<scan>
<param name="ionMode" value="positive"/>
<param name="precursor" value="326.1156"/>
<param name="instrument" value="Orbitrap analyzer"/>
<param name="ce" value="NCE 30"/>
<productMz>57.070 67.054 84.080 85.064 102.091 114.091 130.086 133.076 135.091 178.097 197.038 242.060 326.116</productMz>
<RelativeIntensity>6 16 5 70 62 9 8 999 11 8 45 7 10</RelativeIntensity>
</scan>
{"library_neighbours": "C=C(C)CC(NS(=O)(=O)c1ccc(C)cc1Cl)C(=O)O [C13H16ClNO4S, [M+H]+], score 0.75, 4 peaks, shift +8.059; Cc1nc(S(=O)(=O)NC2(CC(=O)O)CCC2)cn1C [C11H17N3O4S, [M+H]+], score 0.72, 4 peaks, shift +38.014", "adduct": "[M+H]+", "neutral_mass": "325.1096", "candidate_formulas": "C9H20ClN7O2S (-1.4 ppm), C14H22ClF2NOS (+1.4 ppm), C11H21Cl2N5O2 (+3.4 ppm), C14H19N3O4S (-4.0 ppm); 28 CHNOPSFCl formulas within 5 ppm", "formula": "C14H19N3O4S", "smiles": "CN1c2ccccc2N(CC(=O)NCC2CCCO2)S1(=O)=O"}
